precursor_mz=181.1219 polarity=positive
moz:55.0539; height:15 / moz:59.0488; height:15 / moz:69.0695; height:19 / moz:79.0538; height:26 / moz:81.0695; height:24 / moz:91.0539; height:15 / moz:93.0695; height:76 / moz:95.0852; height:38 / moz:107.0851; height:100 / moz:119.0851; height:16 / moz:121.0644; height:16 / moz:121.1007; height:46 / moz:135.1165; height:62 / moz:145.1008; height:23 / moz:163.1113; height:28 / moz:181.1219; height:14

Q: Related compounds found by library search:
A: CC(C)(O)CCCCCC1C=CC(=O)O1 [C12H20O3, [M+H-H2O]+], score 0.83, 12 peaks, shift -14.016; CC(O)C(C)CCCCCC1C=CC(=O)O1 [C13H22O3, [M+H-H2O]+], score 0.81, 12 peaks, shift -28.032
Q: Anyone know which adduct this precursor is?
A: [M+H]+
Q: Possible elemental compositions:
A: C11H16O2 (-2.3 ppm), C6H17ClN4 (+2.5 ppm)
Q: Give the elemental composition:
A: C11H16O2
Q: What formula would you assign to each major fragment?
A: 163.1113 C11H15O+, 135.1165 C10H15+, 121.1007 C9H13+, 107.0851 C8H11+, 95.0852 C7H11+, 93.0695 C7H9+, 81.0695 C6H9+, 79.0538 C6H7+
Q: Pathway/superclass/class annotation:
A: Terpenoids / Apocarotenoids
Q: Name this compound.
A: Dihydroactinidiolide
Q: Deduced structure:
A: CC1(C)CCCC2(C)OC(=O)C=C12
Q: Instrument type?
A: Orbitrap ID-X
Q: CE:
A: 45% (normalized)
